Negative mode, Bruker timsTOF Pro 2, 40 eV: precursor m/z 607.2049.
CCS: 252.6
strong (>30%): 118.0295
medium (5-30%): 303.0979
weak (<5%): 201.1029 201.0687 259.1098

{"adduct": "[2M-H]-", "neutral_mass": "304.1059", "formula": "C15H16N2O5", "fragments": "303.0979 C15H15N2O5-, 118.0295 C7H4NO-", "rdbe": "9", "smiles": "N#Cc1ccc(OCC(=O)N2CCOCC2CC(=O)O)cc1"}
